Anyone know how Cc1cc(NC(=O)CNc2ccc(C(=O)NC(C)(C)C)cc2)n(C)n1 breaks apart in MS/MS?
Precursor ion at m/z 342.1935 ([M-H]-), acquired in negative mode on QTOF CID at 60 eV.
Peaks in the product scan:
[92.0510,33] C6H6N-,[95.0497,999],[104.0511,36] C7H6N-,[108.0569,79] C5H6N3-,[110.0729,466] C5H8N3-,[176.1087,82] C11H14NO-.
Collision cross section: 202.9
